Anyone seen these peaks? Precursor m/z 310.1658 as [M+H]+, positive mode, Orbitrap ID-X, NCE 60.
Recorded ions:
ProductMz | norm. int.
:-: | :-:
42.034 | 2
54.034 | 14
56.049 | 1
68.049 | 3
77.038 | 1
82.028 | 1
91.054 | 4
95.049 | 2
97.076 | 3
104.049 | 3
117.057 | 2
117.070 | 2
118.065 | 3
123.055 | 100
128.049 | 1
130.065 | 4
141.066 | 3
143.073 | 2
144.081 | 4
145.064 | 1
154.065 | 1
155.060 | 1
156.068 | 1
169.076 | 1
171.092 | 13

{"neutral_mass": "309.1590", "precursor_ion": "C17H20N5O+", "formula": "C17H19N5O", "rdbe": "11", "groups": "amide, benzene ring, pyrazole", "smiles": "Cc1cc(C(=O)NCCc2ccn(-c3ccccc3)n2)n(C)n1"}
